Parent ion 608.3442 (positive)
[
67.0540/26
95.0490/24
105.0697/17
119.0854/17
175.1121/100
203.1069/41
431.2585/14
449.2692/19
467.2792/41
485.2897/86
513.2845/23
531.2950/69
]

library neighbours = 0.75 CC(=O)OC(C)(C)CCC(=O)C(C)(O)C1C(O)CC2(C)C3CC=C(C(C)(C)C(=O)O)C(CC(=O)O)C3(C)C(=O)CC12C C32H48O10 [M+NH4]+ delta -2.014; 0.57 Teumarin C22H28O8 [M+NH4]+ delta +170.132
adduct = [M+NH4]+
formula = C32H46O10
class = Lipids and lipid-like molecules > Prenol lipids > Triterpenoids
groups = carboxylic acid; ester; ketone; alcohol
smiles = CC(C)(C(=O)O)C1=CCC2C(C)(C(=O)CC3(C)C(C(C)(O)C(=O)C=CC(C)(C)OC(C)=O)C(O)CC23C)C1CC(=O)O
instrument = Orbitrap ID-X
collision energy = merged NCE 15/20/60
